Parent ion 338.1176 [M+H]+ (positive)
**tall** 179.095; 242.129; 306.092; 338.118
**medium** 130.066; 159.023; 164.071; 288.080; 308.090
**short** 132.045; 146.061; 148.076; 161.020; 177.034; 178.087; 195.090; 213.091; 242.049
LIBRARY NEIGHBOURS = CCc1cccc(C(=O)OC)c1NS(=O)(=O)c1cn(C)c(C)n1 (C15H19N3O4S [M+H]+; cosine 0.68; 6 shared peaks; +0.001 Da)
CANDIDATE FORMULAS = C15H19N3O4S (+2.1 ppm), C20H16FNO3 (-3.3 ppm), C10H19F4N3O3S (+5.9 ppm), C15H22ClF2NOS (+7.3 ppm); 68 CHNOPSFCl formulas within 10 ppm
FORMULA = C15H19N3O4S
PRECURSOR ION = C15H20N3O4S+
FRAGMENTS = 306.092 C14H16N3O3S+; 288.080 C14H14N3O2S+; 179.095 C10H13NO2+; 178.087 C10H12NO2+; 164.071 C9H10NO2+; 146.061 C9H8NO+; 132.045 C8H6NO+; 130.066 C9H8N+
NAME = methyl 2-(N-ethyl-1,2-dimethyl-1H-imidazole-4-sulfonamido)benzoate
SMILES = CCN(c1ccccc1C(=O)OC)S(=O)(=O)c1cn(C)c(C)n1
INSTRUMENT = Bruker timsTOF Pro 2
COLLISION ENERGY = 20 eV
CCS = 172.6
